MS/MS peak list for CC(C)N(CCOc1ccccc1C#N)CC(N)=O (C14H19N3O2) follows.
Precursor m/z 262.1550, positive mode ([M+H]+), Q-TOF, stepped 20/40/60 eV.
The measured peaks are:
77.0384 2
91.0545 8
102.0342 5
119.0500 4
120.0455 8
146.0608 32
175.0875 100
203.0825 6
217.1345 71
220.1089 11
262.1554 13
CCS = 157.6
